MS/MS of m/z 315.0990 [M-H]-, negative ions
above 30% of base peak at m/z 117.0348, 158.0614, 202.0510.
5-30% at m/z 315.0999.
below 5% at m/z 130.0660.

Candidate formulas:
C16H16N2O5 (+1.1 ppm), C14H18F2N2O2S (+1.8 ppm), C15H21ClO5 (-4.7 ppm); 59 CHNOPSFCl formulas within 10 ppm
Based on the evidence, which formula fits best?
C16H16N2O5
What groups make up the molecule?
carboxylic acid, amide, benzene ring, morpholine
Structure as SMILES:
Cc1nc(-c2ccccc2)oc1C(=O)N1CCOCC1C(=O)O
Which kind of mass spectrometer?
Bruker timsTOF Pro 2
Collision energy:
stepped 20/40/60 eV
CCS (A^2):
176.2
